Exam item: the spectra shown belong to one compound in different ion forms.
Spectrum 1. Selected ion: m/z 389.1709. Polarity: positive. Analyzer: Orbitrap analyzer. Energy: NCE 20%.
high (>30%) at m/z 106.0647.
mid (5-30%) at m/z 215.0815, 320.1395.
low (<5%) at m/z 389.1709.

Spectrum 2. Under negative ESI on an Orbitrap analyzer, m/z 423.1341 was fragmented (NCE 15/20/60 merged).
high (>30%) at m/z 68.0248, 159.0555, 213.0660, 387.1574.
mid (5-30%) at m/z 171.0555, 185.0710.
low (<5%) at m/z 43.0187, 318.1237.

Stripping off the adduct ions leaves 388.1636 from 389.1709 as [M+H]+, 388.1647 from 423.1341 as [M+Cl]-.
FORMULA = C21H20N6O2
FRAGMENTS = from the [M+H]+ precursor, 320.1395 C19H18N3O2+; 215.0815 C12H11N2O2+; 106.0647 C7H8N+
SMILES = O=C(CCCc1nc(=O)c2ccccc2[nH]1)Nc1ccc(Cn2cncn2)cc1
